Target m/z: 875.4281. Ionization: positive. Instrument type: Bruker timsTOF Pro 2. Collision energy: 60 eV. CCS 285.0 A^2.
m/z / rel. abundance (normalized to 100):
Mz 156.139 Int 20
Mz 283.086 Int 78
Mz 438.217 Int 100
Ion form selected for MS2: [2M+H]+. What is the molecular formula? C20H31N5O4S. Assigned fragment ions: 283.086 C11H15N4O3S+; 156.139 C9H18NO+. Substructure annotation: sulfonamide; urea; pyridine; piperazine. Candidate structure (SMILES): CS(=O)(=O)N1CCN(c2ccc(NC(=O)N3CCOCC(C4CCC4)C3)cn2)CC1. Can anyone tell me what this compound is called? 6-cyclobutyl-N-[6-(4-methanesulfonylpiperazin-1-yl)pyridin-3-yl]-1,4-oxazepane-4-carboxamide.
